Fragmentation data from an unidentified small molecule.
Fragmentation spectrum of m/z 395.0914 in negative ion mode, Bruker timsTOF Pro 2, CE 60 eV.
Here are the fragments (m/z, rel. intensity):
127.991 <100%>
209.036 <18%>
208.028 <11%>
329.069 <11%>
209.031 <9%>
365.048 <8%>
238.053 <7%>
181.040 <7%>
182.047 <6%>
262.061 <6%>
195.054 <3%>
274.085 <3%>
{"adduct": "[M-H]-", "formula": "C20H17ClN4O3", "groups": "amide, benzene ring, pyridine, aryl chloride", "smiles": "c1(NC(=O)c2cnc(OCC)c(Cl)c2)cccc(C(=O)Nc2ccccn2)c1", "name": "5-chloro-6-ethoxy-N-{3-[(pyridin-2-yl)carbamoyl]phenyl}pyridine-3-carboxamide"}
